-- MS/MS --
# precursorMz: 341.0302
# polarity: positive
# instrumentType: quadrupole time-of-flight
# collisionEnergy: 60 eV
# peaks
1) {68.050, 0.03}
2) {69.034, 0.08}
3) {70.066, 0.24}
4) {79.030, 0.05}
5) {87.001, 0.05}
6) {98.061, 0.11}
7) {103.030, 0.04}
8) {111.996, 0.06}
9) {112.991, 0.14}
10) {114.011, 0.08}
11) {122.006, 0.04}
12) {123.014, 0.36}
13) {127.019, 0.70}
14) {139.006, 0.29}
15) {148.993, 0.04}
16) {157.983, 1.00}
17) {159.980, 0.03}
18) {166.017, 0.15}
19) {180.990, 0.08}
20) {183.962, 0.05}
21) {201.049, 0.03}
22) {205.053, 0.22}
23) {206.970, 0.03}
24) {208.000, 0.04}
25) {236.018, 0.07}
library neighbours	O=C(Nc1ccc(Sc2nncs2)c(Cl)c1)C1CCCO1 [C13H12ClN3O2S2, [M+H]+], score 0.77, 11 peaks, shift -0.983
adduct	[M+H]+
formula	C13H13ClN4OS2
fragments	205.053 C11H10ClN2+, 183.962 C7H3ClNOS+, 157.983 C6H5ClNS+, 123.014 C6H5NS+, 98.061 C5H8NO+, 87.001 C2H3N2S+, 70.066 C4H8N+, 69.034 C4H5O+
smiles	O=C(Nc1ccc(Sc2nncs2)c(Cl)c1)C1CCNC1
